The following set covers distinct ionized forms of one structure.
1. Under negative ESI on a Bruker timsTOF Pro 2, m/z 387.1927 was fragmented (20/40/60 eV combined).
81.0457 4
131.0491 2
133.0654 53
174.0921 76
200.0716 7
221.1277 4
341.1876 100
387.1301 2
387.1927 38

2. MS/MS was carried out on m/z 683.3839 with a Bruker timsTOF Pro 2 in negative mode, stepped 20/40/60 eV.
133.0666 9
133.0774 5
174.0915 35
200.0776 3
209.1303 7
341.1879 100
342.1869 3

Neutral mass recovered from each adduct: 342.1945 from 387.1927 as [M+HCOO]-, 342.1956 from 683.3839 as [2M-H]-.
{"formula": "C20H26N2O3", "fragments": "from the [M+HCOO]- precursor, 341.1876 C20H25N2O3-; 200.0716 C12H10NO2-; 174.0921 C11H12NO-; 133.0654 C9H9O-; 81.0457 C4H5N2-", "smiles": "Cc1c(C(C)NC(=O)NC2CCCC3OCCC23)oc2ccccc12"}
